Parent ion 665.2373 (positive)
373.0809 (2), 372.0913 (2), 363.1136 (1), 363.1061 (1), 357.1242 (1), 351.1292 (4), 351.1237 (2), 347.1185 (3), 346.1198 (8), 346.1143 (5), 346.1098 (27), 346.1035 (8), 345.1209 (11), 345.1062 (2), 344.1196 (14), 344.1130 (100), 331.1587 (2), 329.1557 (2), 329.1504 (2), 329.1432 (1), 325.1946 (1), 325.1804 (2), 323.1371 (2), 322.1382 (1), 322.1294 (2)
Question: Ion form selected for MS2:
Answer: [2M+Na]+
Question: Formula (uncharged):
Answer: C16H20ClN3O2
Question: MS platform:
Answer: Bruker timsTOF Pro 2
Question: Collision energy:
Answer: 20 eV
Question: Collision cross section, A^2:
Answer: 246.8
